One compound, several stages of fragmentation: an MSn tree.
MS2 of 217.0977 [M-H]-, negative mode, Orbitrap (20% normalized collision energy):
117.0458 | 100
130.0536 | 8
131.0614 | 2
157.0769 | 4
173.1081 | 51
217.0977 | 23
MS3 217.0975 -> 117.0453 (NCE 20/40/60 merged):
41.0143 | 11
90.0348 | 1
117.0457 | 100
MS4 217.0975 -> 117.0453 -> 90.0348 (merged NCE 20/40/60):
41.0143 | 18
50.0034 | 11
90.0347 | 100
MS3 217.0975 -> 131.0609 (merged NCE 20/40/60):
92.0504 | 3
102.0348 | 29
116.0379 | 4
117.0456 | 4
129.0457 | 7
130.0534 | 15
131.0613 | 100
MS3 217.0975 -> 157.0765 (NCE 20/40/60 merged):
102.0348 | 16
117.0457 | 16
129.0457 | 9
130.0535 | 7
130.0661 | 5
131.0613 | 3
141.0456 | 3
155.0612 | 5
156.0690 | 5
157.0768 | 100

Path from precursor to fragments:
C12H13N2O2- -(C5H8O2)-> C7H5N2- -(CHN)-> C6H4N-
C12H13N2O2- -(C4H6O2)-> C8H7N2-
C12H13N2O2- -(C2H4O2)-> C10H9N2-
{"formula": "C12H14N2O2", "smiles": "C(C(=O)O)(C(C)C)n1cnc2ccccc21"}
